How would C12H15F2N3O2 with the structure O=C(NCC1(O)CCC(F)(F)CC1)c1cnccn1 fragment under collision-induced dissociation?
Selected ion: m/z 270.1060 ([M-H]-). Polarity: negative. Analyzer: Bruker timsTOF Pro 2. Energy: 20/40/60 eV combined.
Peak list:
mz,intensity
79.031,38
108.057,11
122.036,12
136.052,51
232.090,31
250.100,95
270.106,100
